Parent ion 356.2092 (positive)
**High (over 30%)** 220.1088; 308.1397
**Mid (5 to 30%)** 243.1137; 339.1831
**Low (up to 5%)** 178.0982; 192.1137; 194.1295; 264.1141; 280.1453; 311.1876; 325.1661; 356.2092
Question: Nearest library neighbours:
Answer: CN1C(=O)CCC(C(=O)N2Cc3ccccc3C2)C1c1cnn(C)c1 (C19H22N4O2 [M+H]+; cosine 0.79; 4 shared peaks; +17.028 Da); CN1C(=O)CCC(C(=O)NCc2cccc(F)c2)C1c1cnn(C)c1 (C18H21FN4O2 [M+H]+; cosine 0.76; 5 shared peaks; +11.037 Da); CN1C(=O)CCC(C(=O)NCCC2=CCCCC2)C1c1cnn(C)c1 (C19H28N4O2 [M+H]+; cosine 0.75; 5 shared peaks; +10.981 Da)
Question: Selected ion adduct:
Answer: [M+H]+
Question: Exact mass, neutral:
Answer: 355.2008
Question: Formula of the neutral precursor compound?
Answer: C19H25N5O2
Question: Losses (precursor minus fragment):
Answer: H3N (ammonia) to 339.1831
Question: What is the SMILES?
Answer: c1c(C2C(C(=O)Nc3cc(C)cc(CN)c3)CCC(=O)N2C)cnn1C
Question: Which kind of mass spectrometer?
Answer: Bruker timsTOF Pro 2
Question: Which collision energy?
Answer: 20 eV
Question: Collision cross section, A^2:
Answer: 187.0
